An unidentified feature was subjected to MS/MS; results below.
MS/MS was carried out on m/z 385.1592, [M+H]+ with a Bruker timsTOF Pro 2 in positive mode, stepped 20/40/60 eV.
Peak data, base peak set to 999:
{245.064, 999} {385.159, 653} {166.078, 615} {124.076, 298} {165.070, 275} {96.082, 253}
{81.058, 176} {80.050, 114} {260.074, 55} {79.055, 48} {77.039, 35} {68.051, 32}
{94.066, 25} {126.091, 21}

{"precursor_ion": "C21H25N2O3S+", "diagnostic_ions": "77.039 = phenyl", "formula": "C21H24N2O3S", "smiles": "C(NCc1c(C)noc1CC)(c1ccccc1)c1cccc(S(C)(=O)=O)c1", "name": "[(5-ethyl-3-methyl-1,2-oxazol-4-yl)methyl][(3-methanesulfonylphenyl)(phenyl)methyl]amine"}
